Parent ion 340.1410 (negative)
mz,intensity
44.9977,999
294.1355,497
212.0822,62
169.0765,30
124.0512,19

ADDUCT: [M+HCOO]-
CANDIDATE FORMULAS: C12H22FNO6 (-1.1 ppm), C8H18F5N5O (-1.2 ppm), C16H17N5O (-1.7 ppm), C11H17F4N5 (+2.7 ppm); 10 CHNOPSFCl formulas within 5 ppm
FORMULA: C16H17N5O
PRECURSOR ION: C17H18N5O3-
FRAGMENTS: 294.1355 C16H16N5O-; 212.0822 C12H10N3O-
GROUPS: amide; benzene ring; pyrazole
SMILES: Cn1nccc1C(=O)NCCc1cnn(-c2ccccc2)c1
INSTRUMENT: Orbitrap ID-X
COLLISION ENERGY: NCE 20%
